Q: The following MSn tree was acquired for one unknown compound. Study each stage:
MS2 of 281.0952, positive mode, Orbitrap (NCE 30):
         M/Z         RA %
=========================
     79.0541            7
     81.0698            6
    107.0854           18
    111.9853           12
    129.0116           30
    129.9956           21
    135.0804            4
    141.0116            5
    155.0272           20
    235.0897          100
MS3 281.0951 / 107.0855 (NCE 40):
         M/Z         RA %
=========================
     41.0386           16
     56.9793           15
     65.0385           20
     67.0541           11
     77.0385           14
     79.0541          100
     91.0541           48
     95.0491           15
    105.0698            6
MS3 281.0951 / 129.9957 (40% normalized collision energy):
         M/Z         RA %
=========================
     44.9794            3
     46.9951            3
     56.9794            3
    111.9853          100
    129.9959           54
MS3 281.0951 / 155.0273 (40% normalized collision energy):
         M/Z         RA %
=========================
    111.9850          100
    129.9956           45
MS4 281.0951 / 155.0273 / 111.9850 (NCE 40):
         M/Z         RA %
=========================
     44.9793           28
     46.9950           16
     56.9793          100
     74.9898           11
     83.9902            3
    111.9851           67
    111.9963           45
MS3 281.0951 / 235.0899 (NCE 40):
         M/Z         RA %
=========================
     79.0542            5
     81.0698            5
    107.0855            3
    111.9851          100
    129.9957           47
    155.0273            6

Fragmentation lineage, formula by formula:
C13H17N2O3S+, minus C5H6N2O3S gives C8H11+
C13H17N2O3S+, minus C7H10O2 gives C6H7N2OS+, minus C2H5N gives C4H2NOS+
C13H17N2O3S+, minus CH2O2 gives C12H15N2OS+
adduct: [M+H]+
formula: C13H16N2O3S
smiles: O=C(c1cscn1)N1C(C(=O)O)CC2CCCCC21
